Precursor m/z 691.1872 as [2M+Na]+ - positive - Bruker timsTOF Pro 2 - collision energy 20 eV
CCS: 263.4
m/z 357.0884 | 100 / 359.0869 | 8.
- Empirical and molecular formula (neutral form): C16H18N2O4S
